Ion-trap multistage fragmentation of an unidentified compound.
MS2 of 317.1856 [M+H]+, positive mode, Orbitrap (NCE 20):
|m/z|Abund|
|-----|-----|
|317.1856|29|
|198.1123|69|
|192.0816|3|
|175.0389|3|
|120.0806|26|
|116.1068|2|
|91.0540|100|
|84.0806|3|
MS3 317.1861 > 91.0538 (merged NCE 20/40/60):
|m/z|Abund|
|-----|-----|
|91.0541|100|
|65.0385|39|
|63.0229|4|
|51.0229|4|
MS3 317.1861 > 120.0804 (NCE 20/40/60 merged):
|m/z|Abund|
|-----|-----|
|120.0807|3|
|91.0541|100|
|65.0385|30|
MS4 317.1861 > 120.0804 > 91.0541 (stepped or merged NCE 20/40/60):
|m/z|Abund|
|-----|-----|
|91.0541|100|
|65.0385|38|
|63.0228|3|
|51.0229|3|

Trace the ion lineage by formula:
C18H25N2O3+ -(C11H18N2O3)-> C7H7+
C18H25N2O3+ -(C10H15NO3)-> C8H10N+ -(CH3N)-> C7H7+
Empirical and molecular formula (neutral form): C18H24N2O3. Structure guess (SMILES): COC1CCCN(C(=O)C2CC(=O)N(Cc3ccccc3)C2)C1.
